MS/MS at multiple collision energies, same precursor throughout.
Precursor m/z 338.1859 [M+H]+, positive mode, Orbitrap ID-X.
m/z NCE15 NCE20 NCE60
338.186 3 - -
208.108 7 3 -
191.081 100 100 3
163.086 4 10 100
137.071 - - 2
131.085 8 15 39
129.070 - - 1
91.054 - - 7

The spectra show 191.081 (C10H11N2O2+) as the strongest signal at low energy, with 163.086 (C9H11N2O+) taking its place at high energy.
Main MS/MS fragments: 191.081 C10H11N2O2+; 163.086 C9H11N2O+; 131.085 C10H11+
Based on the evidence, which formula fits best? C20H23N3O2
Report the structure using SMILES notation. CC(C(=O)NC1CCCc2ccccc21)n1nc2c(cc1=O)CCC2
